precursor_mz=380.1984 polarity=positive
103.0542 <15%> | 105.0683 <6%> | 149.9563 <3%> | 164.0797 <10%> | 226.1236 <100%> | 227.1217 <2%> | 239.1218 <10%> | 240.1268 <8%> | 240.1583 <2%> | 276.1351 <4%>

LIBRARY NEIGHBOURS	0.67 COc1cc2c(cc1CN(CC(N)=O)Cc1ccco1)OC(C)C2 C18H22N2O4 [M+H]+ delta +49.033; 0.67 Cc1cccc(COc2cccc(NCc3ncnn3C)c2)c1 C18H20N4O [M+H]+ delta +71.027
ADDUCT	[M+H]+
FORMULA	C22H25N3O3
GROUPS	aniline nitrogen, benzene ring
SMILES	CC(Oc1ccccc1NCc1noc(C2CCOCC2)n1)c1ccccc1
INSTRUMENT	Bruker timsTOF Pro 2
COLLISION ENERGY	20 eV
CCS	275.0
